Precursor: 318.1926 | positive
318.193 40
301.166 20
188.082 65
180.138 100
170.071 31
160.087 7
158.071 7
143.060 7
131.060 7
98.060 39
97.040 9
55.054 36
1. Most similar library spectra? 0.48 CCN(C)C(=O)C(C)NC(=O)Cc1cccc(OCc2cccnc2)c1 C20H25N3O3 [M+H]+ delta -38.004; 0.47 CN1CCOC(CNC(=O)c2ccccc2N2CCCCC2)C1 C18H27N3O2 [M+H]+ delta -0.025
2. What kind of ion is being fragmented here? [M+H]+
3. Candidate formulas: C8H25ClFN9O (-0.4 ppm), C16H23N5O2 (+0.5 ppm), C11H26F3N5S (-2.5 ppm); 10 CHNOPSFCl formulas within 5 ppm
4. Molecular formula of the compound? C16H23N5O2
5. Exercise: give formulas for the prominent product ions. 301.166 C16H21N4O2+, 188.082 C10H10N3O+, 180.138 C11H18NO+, 170.071 C10H8N3+, 160.087 C9H10N3+, 131.060 C8H7N2+, 98.060 C5H8NO+, 55.054 C4H7+
6. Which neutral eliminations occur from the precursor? H3N (ammonia) to 301.166
7. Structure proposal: NC(=O)c1nccnc1N1CCC(CC(=O)N2CCCC2)CC1
8. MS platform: Orbitrap ID-X, MSn scans merged into one pseudo-MS2
9. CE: merged NCE 20/30/40/60
